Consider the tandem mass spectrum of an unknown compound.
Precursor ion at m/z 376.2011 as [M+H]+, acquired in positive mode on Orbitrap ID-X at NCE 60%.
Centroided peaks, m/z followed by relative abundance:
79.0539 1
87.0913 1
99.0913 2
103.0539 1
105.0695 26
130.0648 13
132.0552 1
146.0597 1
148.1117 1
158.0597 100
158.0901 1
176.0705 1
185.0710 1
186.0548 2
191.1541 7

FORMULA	C23H25N3O2
SMILES	O=C(Cc1cc2ccccc2[nH]c1=O)N1CCN(CCc2ccccc2)CC1
